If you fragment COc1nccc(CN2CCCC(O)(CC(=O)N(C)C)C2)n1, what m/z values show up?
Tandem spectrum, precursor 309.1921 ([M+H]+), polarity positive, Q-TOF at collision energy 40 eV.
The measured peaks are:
72.0453  39 (C3H6NO+), 94.0660  211 (C6H8N+), 95.0735  100 (C6H9N+), 96.0815  132 (C6H10N+), 108.0816  67 (C7H10N+), 111.0559  46 (C5H7N2O+), 123.0667  92, 124.0641  195 (C6H8N2O+), 125.0711  125 (C6H9N2O+), 152.0825  189 (C7H10N3O+), 152.1076  93 (C9H14NO+), 162.0685  42 (C8H8N3O+), 181.1344  41 (C10H17N2O+), 204.1136  75 (C11H14N3O+), 218.1294  1000 (C12H16N3O+)
Ion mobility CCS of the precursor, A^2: 174.3
